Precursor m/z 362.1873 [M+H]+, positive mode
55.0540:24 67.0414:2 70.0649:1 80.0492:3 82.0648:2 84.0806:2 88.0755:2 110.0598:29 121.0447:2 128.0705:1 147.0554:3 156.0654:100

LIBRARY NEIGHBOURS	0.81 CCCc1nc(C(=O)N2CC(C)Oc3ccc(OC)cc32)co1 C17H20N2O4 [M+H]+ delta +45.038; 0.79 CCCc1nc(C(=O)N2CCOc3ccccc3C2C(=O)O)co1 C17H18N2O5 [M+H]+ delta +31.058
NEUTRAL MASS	361.1802
FORMULA	C19H24FN3O3
FRAGMENTS	110.0598 C6H8NO+; 55.0540 C4H7+
SMILES	CCCc1nc(C(=O)NCC(c2ccc(F)cc2)N2CCOCC2)co1
INSTRUMENT	Orbitrap ID-X
COLLISION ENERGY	60% (normalized)
